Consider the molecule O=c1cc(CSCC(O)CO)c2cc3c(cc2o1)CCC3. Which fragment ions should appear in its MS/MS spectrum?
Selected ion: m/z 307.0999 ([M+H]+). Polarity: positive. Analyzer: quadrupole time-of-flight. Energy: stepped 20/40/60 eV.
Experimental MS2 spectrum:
Mass	115.055	128.063	129.070	143.086	157.065	171.081	185.096	199.076	200.084	203.053	233.064	243.048	245.064	271.079	289.090	307.100
int	0.17	0.26	0.17	0.18	0.14	0.69	0.13	0.13	0.57	0.15	0.16	0.12	0.20	0.26	1.00	0.33
annotation	C9H7+	C10H8+	C10H9+	C11H11+	C11H9O+	C12H11O+	-	C13H11O2+	C13H12O2+	C12H11OS+	C13H13O2S+	C14H11O2S+	C14H13O2S+	C16H15O2S+	C16H17O3S+	C16H19O4S+
